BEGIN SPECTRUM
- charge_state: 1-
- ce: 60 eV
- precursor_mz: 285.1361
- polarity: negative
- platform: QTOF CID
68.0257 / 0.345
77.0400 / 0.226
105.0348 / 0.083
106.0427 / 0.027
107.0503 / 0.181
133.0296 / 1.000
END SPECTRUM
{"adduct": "[M-H]-", "formula": "C15H18N4O2", "smiles": "c1cn(CC2CCCN2C(=O)Cc2ccccc2O)nn1"}
